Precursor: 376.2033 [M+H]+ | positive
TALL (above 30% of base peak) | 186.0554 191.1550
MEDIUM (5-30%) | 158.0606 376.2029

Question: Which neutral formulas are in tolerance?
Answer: C20H26FN3O3 (+0.5 ppm), C22H30ClNO2 (-1.3 ppm), C23H25N3O2 (+3.6 ppm), C28H25N (-7.1 ppm), C10H30ClN9O2S (+7.6 ppm); 59 CHNOPSFCl formulas within 10 ppm
Question: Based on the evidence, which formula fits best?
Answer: C23H25N3O2
Question: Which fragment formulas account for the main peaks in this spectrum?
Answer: 191.1550 C12H19N2+, 186.0554 C11H8NO2+, 158.0606 C10H8NO+
Question: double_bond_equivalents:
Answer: 13
Question: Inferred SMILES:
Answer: O=C(Cc1cc2ccccc2[nH]c1=O)Nc1cccc(N2CCCCCC2)c1
Question: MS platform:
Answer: Bruker timsTOF Pro 2
Question: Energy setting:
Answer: 20 eV
